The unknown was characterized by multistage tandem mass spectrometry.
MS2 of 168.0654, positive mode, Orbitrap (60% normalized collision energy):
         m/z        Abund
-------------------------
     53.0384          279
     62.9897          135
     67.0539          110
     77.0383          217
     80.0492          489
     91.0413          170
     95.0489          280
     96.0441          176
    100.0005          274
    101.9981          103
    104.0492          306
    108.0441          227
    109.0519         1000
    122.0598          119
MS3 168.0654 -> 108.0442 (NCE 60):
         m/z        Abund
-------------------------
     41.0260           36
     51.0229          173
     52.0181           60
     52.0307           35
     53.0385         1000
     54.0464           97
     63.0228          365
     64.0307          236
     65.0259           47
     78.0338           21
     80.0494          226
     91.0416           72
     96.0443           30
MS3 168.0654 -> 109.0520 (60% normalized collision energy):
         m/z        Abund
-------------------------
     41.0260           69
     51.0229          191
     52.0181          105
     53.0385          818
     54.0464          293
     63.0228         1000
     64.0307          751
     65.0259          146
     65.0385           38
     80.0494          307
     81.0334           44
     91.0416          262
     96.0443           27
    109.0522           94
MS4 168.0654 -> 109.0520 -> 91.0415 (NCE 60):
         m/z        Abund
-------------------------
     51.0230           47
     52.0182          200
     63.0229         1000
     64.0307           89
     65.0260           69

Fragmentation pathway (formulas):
C8H10NO3+ -(C2H4O2)-> C6H6NO+
C8H10NO3+ -(C2H3O2)-> C6H7NO+ -(H2O)-> C6H5N+
adduct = [M+H]+
formula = C8H9NO3
smiles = O=C(O)CCc1ccc(=O)[nH]c1
